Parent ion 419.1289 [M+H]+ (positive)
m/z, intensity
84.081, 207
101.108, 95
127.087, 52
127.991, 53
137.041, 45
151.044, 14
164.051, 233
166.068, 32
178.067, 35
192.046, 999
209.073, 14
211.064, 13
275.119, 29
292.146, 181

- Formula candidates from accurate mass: C12H27ClN6O4S2 (-1.8 ppm), C20H20ClFN4O3 (+2.0 ppm), C11H25ClFN8O2PS (-3.6 ppm), C18H24FO8P (+5.6 ppm), C11H24Cl2N8O5 (-7.3 ppm); 218 CHNOPSFCl formulas within 10 ppm
- Which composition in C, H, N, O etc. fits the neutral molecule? C20H20ClFN4O3
- Precursor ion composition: C20H21ClFN4O3+
- Key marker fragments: 84.081 = tetrahydropyridinium (piperidine type)
- Structure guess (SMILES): COc1ccc(F)c2[nH]c(C(=O)NC3CCN(C(=O)c4cc(Cl)c[nH]4)CC3)cc12
- Which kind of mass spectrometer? Bruker timsTOF Pro 2
- Which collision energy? 40 eV
- CCS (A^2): 201.7
